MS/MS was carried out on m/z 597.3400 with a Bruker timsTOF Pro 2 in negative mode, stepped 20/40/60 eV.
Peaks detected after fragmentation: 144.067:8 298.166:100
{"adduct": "[2M-H]-", "formula": "C15H25NO5", "fragments": "298.166 C15H24NO5-; 144.067 C6H10NO3-", "smiles": "COC1CCCC(CC(=O)N2CC(C)OC(C(=O)O)C2)C1"}
